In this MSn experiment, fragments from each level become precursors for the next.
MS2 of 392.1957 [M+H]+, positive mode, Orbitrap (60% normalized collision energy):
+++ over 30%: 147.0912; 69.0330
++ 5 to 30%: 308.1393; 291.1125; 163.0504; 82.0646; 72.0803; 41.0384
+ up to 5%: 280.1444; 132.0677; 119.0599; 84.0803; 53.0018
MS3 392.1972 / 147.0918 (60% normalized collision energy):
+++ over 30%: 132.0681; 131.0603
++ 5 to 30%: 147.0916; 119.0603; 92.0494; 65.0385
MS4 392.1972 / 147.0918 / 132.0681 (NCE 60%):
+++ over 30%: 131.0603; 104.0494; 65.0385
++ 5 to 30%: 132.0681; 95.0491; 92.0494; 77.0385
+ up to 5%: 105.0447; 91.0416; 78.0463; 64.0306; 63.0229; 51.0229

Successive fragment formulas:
C23H26N3O3+, minus C14H15NO3 gives C9H11N2+, minus CH3 gives C8H8N2+
Formula	C23H25N3O3
Name	N-[3-(3,4-dimethoxyphenyl)-4-ethyl-3H-1,5-benzodiazepin-2-yl]cyclopropanecarboxamide
Smiles	CCC1=Nc2ccccc2N=C(NC(=O)C2CC2)C1c1ccc(OC)c(OC)c1
